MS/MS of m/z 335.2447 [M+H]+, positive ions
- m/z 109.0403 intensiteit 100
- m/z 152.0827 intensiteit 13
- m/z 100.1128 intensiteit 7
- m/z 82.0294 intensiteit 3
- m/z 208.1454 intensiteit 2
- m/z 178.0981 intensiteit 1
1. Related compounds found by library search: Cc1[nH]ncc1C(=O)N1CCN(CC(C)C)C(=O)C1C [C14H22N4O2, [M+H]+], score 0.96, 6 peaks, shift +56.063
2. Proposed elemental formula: C18H30N4O2
3. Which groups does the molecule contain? amide, lactam, piperazine, pyrazole
4. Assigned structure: Cc1nn(C(C)(C)C)cc1C(=O)N1CCN(CC(C)C)C(=O)C1C
5. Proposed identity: 4-(1-tert-butyl-3-methyl-1H-pyrazole-4-carbonyl)-3-methyl-1-(2-methylpropyl)piperazin-2-one
6. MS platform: Bruker timsTOF Pro 2
7. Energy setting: 60 eV
8. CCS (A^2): 188.4
